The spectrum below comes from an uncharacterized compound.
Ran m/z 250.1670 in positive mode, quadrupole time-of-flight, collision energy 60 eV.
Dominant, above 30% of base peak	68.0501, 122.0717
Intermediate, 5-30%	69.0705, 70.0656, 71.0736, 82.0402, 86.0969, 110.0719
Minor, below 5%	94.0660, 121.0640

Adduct [M+H]+ -> M = 250.1670 - 1.0073 = 249.1597 Da
Filtering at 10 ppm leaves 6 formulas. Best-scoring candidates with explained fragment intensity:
C9H20FN5O2 -1.5 ppm, 66%
C12H19N5O +3.1 ppm, 100%
C10H24N3O2P -3.6 ppm, 58%
C12H27NS2 +4.9 ppm, 14%
The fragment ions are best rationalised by C12H19N5O (delta +3.1 ppm, RDBE 6).
Explaining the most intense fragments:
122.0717 C6H8N3+, loss of C6H12N2O
110.0719 C5H8N3+, loss of C7H12N2O
86.0969 C5H12N+, loss of C7H8N4O
82.0402 C3H4N3+, loss of C9H16N2O
71.0736 C4H9N+, loss of C8H11N4O
70.0656 C4H8N+, loss of C8H12N4O
68.0501 C4H6N+, loss of C8H14N4O
Substructures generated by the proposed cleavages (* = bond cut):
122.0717 *Cc1nc(C2CC2)n[nH]1
110.0719 *c1nc(C2CC2)n[nH]1
86.0969 *NC1CC1(C)C
82.0402 *Cc1nc(*)n[nH]1
Name: 1-[(3-cyclopropyl-1H-1,2,4-triazol-5-yl)methyl]-3-[(1S)-2,2-dimethylcyclopropyl]urea; Formula: C12H19N5O; SMILES: C(NC(=O)NC1CC1(C)C)c1nc(C2CC2)n[nH]1
